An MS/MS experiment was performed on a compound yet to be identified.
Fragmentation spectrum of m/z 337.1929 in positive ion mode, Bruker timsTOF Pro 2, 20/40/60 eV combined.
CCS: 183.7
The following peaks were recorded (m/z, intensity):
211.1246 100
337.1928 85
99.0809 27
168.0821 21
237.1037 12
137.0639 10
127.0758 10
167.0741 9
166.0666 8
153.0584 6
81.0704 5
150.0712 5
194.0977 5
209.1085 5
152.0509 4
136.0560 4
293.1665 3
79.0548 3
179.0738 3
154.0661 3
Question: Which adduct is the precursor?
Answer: [M+H]+
Question: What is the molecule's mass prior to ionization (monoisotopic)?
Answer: 336.1849
Question: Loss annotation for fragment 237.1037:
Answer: C6H12O
Question: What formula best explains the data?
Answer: C18H25FN2O3
Question: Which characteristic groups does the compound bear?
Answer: amide; methoxy; aniline nitrogen; benzene ring; piperazine; aryl fluoride
Question: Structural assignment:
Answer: COc1cc(N2CCN(C(=O)C3CCCOC3C)CC2)ccc1F
